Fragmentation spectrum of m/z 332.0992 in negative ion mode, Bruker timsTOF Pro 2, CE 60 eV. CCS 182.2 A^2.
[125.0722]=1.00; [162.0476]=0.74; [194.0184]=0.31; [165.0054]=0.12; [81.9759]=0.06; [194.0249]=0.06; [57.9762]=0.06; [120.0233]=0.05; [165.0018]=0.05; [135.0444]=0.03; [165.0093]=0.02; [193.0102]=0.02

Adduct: [M-H]-
Candidate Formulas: C16H22Cl2FNO (+0.7 ppm), C14H23NO4S2 (-1.1 ppm), C15H22ClFNO2P (+1.2 ppm), C15H16FN5OS (+1.6 ppm); 65 CHNOPSFCl formulas within 10 ppm
Formula: C15H16FN5OS
Fragments: 194.0184 C8H5FN3S-; 162.0476 C8H5FN3-; 125.0722 C6H9N2O-
Smiles: CC(C)(C)c1nc(CSc2nnc(-c3ccccc3F)[nH]2)no1
Name: 5-tert-butyl-3-({[5-(2-fluorophenyl)-4H-1,2,4-triazol-3-yl]sulfanyl}methyl)-1,2,4-oxadiazole
